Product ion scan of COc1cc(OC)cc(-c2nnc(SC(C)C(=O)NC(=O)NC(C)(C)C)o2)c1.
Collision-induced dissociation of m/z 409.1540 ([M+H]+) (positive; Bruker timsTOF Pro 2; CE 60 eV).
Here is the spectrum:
165.055 100
137.060 90
122.037 55
163.063 33
107.050 20
77.039 16
115.051 14
109.065 10
134.060 9
133.053 9
72.045 6
103.042 5
